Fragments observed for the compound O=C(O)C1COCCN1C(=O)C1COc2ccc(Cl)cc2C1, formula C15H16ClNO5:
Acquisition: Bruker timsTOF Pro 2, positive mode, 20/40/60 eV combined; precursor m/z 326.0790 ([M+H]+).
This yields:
30-100%: [86.0607 [C4H8NO+]	103.0548 [C8H7+]	132.0639	139.0315 [C8H8Cl+]	167.0270 [C9H8ClO+]]
5-30%: [131.0496 [C9H7O+]	280.0741 [C14H15ClNO3+]	326.0798 [C15H17ClNO5+]]
CCS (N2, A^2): 170.7
